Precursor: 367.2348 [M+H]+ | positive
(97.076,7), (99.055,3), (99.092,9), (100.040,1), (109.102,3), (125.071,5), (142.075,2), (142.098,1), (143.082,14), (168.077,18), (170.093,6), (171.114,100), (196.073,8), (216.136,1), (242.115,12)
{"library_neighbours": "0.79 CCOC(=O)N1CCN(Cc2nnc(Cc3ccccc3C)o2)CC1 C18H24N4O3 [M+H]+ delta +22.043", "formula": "C18H30N4O4", "smiles": "CCOC(=O)N1CCN(CC(=O)NC(=O)NCCC2=CCCCC2)CC1", "instrument": "Bruker timsTOF Pro 2", "collision_energy": "40 eV", "ccs": "201.4"}
